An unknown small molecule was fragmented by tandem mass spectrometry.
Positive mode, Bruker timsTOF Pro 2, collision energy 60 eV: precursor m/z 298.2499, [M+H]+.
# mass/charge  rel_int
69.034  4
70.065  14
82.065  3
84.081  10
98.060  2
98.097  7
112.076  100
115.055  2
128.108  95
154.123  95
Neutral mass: 297.2416
Formula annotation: C16H31N3O2
Count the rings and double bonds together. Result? 3
Give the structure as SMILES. CCCN1CCN(CCN2CCOCC2C)C(C)(C)C1=O
What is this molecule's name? 3,3-dimethyl-4-[2-(3-methylmorpholin-4-yl)ethyl]-1-propylpiperazin-2-one
